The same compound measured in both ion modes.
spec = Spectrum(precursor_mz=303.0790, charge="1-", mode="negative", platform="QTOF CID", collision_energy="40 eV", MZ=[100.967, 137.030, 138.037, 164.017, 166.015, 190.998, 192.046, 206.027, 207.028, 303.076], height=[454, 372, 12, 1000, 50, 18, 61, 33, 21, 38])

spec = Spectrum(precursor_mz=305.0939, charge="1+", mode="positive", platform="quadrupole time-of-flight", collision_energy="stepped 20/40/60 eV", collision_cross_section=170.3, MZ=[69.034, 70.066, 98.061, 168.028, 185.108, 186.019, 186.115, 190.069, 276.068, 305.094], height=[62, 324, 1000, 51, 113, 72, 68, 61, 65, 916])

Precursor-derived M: 304.0863 from 303.0790 as [M-H]-, 304.0866 from 305.0939 as [M+H]+.
{"formula": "C13H15F3N2OS", "fragments": "from the [M+H]+ precursor, 276.068 C12H13F3NOS+, 186.115 C12H14N2+, 98.061 C5H8NO+, 70.066 C4H8N+, 69.034 C4H5O+", "smiles": "Cc1ccc(NC(=O)C2CCNC2)c(SC(F)(F)F)c1"}
